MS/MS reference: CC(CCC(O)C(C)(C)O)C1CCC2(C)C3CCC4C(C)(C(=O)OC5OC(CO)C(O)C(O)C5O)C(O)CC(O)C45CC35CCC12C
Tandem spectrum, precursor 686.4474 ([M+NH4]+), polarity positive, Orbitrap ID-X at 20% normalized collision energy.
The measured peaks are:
Tall, >30%: [407.332 [C29H43O+], 425.342 [C29H45O2+], 453.337 [C30H45O3+], 471.348 [C30H47O4+]]
Medium, 5-30%: [109.101 [C8H13+], 127.112 [C8H15O+], 159.117 [C12H15+], 180.087, 189.164 [C14H21+], 201.164 [C15H21+], 203.180 [C15H23+], 389.321, 391.336, 409.347 [C29H45O+], 435.327 [C30H43O2+]]
Short, <5%: [187.149 [C14H19+], 191.179 [C14H23+], 199.148 [C15H19+], 221.191 [C15H25O+], 249.148 [C15H21O3+]]
